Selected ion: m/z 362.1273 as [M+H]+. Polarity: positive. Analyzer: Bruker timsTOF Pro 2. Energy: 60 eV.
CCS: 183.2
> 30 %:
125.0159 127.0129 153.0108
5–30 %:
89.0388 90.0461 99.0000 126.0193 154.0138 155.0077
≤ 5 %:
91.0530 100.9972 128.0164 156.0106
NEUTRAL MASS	361.1193
PRECURSOR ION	C18H21ClN3O3+
FRAGMENTS	153.0108 C8H6ClO+, 125.0159 C7H6Cl+, 89.0388 C7H5+
DIAGNOSTIC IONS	125.0159 = chlorobenzyl
FORMULA	C18H20ClN3O3
RDBE	10
GROUPS	amide; benzene ring; aryl chloride
SMILES	Cc1cccc(C(=O)NC2(c3nc(C4CC4)no3)CCOCC2)c1Cl
